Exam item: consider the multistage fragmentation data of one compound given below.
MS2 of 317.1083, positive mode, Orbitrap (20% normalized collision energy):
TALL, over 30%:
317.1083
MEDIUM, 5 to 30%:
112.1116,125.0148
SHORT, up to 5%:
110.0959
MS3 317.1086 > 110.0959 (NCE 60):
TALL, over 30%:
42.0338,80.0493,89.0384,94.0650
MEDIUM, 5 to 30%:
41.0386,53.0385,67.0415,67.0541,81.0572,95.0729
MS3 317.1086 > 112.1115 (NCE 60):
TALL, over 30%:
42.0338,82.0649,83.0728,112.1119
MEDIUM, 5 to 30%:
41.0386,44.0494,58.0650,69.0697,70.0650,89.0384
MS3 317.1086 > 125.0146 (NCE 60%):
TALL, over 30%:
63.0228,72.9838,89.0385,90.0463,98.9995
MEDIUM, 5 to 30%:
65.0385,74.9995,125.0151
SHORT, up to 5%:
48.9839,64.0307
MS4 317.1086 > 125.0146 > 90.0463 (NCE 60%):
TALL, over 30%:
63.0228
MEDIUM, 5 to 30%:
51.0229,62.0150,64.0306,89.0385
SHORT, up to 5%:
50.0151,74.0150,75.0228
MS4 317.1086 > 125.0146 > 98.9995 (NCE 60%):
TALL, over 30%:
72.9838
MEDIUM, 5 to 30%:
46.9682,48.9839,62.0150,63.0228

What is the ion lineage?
C14H22ClN2O2S+ -(C7H10ClNO2S)-> C7H12N+
C14H22ClN2O2S+ -(C7H8ClNO2S)-> C7H14N+
C14H22ClN2O2S+ -(C7H16N2O2S)-> C7H6Cl+ -(Cl)-> C7H6+
C14H22ClN2O2S+ -(C7H16N2O2S)-> C7H6Cl+ -(C2H2)-> C5H4Cl+
- How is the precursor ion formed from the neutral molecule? [M+H]+
- Predicted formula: C14H21ClN2O2S
- Predicted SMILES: CN1CCC(CNS(=O)(=O)Cc2ccccc2Cl)CC1
